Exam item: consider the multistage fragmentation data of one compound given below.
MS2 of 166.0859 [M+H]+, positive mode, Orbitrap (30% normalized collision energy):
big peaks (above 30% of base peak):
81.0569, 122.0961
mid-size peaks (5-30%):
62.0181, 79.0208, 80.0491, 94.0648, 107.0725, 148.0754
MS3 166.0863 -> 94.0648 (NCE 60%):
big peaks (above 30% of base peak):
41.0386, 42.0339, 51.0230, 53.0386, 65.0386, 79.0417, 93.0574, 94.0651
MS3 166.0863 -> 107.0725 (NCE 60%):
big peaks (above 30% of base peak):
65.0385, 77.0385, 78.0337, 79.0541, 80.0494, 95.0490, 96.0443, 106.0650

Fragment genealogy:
C9H12NO2+ -(C3H4O2)-> C6H8N+
C9H12NO2+ -(C2H3O2)-> C7H9N+
1. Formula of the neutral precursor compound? C9H11NO2
2. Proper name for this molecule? 1-cyclopropyl-2-methyl-1H-pyrrole-3-carboxylic acid
3. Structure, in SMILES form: Cc1c(C(=O)O)ccn1C1CC1
